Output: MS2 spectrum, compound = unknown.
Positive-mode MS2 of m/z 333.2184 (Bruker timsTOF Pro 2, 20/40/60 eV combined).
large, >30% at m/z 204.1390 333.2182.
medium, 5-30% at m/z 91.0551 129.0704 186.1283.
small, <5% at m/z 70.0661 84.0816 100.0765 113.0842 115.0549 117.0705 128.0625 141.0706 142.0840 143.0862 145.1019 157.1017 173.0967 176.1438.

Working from [M+H]+: M = 333.2184 - 1.0073 = 332.2111 Da.
How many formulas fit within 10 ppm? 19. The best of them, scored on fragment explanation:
C19H28N2O3 +3.4 ppm, 83%
C17H25FN6 -4.1 ppm, 19%
C12H25FN8O2 +8.0 ppm, 71%
C24H28O -8.7 ppm, 14%
C16H30ClFN4 -9.6 ppm, 64%
We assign C19H28N2O3, which fits the MS/MS peaks best (+3.4 ppm; RDBE = 7).
Product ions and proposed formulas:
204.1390 C13H18NO+, loss of C6H11NO2
186.1283 C13H16N+, loss of C6H13NO3
173.0967 C12H13O+, loss of C7H16N2O2
143.0862 C11H11+, loss of C8H18N2O3
129.0704 C10H9+, loss of C9H20N2O3
91.0551 C7H7+, loss of C12H22N2O3; benzyl/tropylium
Explained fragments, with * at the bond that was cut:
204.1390 *CN1CCCC1(CO)Cc1ccccc1
173.0967 *CCCC(*)(CO)Cc1ccccc1
91.0551 *Cc1ccccc1
Structure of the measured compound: 3-[2-benzyl-2-(hydroxymethyl)pyrrolidin-1-yl]-1-(morpholin-4-yl)propan-1-one, C19H28N2O3, O=C(CCN1CCCC1(CO)Cc1ccccc1)N1CCOCC1.
